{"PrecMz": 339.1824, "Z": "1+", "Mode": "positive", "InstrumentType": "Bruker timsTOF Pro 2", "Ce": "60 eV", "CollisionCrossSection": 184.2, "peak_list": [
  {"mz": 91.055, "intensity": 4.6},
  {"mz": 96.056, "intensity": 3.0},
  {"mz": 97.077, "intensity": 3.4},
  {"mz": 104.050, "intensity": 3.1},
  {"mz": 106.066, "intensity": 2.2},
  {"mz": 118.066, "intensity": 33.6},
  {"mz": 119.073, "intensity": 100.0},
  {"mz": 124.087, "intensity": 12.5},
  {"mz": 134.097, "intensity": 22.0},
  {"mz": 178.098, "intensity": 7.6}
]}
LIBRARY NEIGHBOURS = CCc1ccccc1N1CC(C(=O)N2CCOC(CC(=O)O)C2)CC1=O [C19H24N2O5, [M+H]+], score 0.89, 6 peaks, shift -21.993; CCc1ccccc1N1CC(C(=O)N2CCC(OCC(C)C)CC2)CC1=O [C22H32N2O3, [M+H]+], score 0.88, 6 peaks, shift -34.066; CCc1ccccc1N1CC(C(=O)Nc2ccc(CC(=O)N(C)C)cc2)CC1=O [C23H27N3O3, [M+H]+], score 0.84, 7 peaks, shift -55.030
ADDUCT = [M+H]+
CANDIDATE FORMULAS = C13H28Cl2N6 (-0.4 ppm), C19H22N4O2 (+2.5 ppm), C9H23FN10OS (-2.9 ppm), C14H23ClN8 (+5.0 ppm), C16H32ClO3P (-7.8 ppm); 38 CHNOPSFCl formulas within 10 ppm
FORMULA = C19H22N4O2
SMILES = CCc1ccccc1N1CC(C(=O)N2CCCc3n[nH]cc32)CC1=O
NAME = 1-(2-ethylphenyl)-4-{2H,4H,5H,6H,7H-pyrazolo[4,3-b]pyridine-4-carbonyl}pyrrolidin-2-one
